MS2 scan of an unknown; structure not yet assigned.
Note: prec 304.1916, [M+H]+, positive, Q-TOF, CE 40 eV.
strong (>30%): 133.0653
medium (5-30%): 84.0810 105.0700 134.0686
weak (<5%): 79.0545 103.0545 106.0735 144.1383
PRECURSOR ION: C18H26NO3+
DIAGNOSTIC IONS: 84.0810 = tetrahydropyridinium (piperidine type)
FORMULA: C18H25NO3
GROUPS: amide, phenol, benzene ring, piperidine
NAME: 3-[4-(propan-2-yloxy)piperidine-1-carbonyl]-2,3-dihydro-1H-inden-4-ol
SMILES: CC(C)OC1CCN(C(=O)C2CCc3cccc(O)c32)CC1
